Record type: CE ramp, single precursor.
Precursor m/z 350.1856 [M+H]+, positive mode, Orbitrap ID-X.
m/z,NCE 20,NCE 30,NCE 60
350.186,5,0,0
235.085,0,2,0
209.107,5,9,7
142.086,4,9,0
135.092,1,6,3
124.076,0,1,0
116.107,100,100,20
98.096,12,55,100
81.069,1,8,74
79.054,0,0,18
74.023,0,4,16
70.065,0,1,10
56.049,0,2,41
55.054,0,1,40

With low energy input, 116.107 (C6H14NO+) is the prominent product ion; with high energy input, 98.096 (C6H12N+) is.
- Assigned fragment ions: 116.107 C6H14NO+; 98.096 C6H12N+; 81.069 C6H9+; 79.054 C6H7+; 56.049 C3H6N+; 55.054 C4H7+
- Predicted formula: C21H23N3O2
- Give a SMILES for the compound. CC1CCC(O)CN1C(=O)Nc1c(-c2ccccc2)[nH]c2ccccc12
- Compound: rac-(2R,5S)-5-hydroxy-2-methyl-N-(2-phenyl-1H-indol-3-yl)piperidine-1-carboxamide
